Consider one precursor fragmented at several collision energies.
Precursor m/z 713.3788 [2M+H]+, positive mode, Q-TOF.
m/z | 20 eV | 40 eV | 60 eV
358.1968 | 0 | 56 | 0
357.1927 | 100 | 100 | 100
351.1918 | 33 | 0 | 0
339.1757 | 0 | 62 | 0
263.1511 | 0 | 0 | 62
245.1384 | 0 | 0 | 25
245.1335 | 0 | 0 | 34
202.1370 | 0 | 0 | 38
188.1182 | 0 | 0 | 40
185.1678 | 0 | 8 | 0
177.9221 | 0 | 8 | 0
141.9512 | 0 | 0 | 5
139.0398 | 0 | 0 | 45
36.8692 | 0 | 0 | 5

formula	C19H24N4O3
smiles	Cc1oc(C(=O)N2CC(c3nc(C4CC4)n[nH]3)C(C3CC3)C2)cc1CO
